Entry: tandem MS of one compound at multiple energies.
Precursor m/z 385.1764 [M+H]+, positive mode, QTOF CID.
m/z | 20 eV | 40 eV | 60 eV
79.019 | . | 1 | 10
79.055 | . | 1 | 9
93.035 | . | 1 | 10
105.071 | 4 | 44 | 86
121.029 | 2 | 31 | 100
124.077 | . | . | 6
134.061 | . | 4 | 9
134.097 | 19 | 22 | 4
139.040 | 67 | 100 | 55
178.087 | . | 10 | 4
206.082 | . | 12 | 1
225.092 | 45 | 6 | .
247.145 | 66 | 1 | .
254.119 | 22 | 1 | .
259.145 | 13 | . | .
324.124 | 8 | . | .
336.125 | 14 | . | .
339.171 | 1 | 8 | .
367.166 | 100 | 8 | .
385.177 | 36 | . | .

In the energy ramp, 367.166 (C21H23N2O4+) starts as the base peak and 121.029 (C7H5O2+) ends as it.
- Major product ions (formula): 367.166 C21H23N2O4+; 336.125 C20H18NO4+; 259.145 C15H19N2O2+; 247.145 C14H19N2O2+; 206.082 C11H12NO3+; 139.040 C7H7O3+; 134.097 C9H12N+; 121.029 C7H5O2+
- What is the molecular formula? C21H24N2O5
- Compound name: 2-methyl-5-({N-methyl-1-[5-oxo-1-(2-phenylethyl)pyrrolidin-3-yl]formamido}methyl)furan-3-carboxylic acid
- Inferred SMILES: Cc1oc(CN(C)C(=O)C2CC(=O)N(CCc3ccccc3)C2)cc1C(=O)O
